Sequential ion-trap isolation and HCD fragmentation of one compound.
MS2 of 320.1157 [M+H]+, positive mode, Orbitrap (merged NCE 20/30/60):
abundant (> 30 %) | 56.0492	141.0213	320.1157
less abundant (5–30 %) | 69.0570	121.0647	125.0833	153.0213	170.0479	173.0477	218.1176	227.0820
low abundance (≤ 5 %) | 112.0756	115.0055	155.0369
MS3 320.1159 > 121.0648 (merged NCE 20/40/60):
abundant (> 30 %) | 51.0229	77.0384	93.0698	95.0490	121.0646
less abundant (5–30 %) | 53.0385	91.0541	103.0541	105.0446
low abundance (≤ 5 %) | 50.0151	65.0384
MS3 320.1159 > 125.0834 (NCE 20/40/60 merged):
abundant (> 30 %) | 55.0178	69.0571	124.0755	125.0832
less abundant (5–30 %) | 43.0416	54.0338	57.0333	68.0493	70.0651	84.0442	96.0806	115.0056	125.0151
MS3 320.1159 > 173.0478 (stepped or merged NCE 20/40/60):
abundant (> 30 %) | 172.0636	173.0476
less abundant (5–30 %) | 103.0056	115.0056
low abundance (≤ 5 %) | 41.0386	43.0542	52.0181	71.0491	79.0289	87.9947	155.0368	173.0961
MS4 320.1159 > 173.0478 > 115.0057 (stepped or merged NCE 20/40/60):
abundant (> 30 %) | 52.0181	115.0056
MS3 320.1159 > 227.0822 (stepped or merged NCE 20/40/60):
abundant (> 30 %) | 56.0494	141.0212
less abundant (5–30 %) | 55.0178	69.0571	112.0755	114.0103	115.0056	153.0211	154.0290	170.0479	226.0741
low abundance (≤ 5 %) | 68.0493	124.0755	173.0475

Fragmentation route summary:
C16H19ClN3O2+ -(C8H10ClN3O)-> C8H9O+
C16H19ClN3O2+ -(C9H8ClN2O)-> C7H11NO+
What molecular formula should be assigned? C16H18ClN3O2
Identify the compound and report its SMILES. CC(Oc1ccccc1)C(=O)N1CC(Cn2cc(Cl)cn2)C1
